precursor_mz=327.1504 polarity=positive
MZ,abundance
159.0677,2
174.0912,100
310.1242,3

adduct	[M+H]+
formula	C19H19FN2O2
precursor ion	C19H20FN2O2+
smiles	COc1ccc2[nH]cc(CCNC(=O)Cc3ccc(F)cc3)c2c1
instrument	Orbitrap ID-X
collision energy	NCE 30%
